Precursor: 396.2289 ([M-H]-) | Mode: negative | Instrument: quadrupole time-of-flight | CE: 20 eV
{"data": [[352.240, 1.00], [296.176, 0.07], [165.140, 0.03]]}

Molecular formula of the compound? C23H31N3O3
Which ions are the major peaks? 352.240 C22H30N3O-, 296.176 C18H22N3O-, 165.140 C10H17N2-
Characteristic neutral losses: CO2 (carbon dioxide) to 352.240
Which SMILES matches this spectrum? n1c(C(=O)N2CCC(C(=O)O)(c3ccccc3)CC2)cc(C(C)C)n1C(C)(C)C
